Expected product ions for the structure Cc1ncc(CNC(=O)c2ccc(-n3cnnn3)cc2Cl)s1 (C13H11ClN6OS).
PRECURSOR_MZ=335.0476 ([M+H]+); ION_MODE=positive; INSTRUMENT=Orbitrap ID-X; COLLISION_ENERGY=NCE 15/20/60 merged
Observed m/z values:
30-100% at m/z 70.9946,112.0215,179.0007,307.0419.
5-30% at m/z 44.9792,100.0214,123.9944,151.0054.
